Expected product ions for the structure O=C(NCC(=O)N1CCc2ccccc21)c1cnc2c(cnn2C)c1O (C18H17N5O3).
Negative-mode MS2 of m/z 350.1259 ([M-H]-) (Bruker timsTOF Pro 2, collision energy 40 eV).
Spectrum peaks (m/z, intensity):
{"mz": [116.0507,132.0565,147.0437,148.0519,172.0396,173.0464,187.0624,203.0581], "relInt": [23,40,43,25,65,37,100,30], "ion": ["C8H6N-","C7H6N3-","","C7H6N3O-","C10H6NO2-","C8H5N4O-","C9H7N4O-","C9H7N4O2-"]}
